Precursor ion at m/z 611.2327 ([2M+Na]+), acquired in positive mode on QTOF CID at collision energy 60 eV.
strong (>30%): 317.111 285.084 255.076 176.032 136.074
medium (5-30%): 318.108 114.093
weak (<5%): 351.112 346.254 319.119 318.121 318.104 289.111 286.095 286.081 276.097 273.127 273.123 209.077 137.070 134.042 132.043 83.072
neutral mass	294.1216
formula	C14H18N2O5
smiles	COCC1(C(=O)O)CCCN1C(=O)c1ccc(OC)nc1
name	2-(methoxymethyl)-1-(6-methoxypyridine-3-carbonyl)pyrrolidine-2-carboxylic acid
